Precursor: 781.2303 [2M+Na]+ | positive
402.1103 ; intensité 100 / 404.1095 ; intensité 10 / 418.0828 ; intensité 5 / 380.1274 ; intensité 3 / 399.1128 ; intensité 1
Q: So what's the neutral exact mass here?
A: 379.1202
Q: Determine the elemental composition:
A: C17H21N3O5S
Q: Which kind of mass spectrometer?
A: Bruker timsTOF Pro 2
Q: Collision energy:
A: 20 eV
Q: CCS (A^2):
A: 265.8
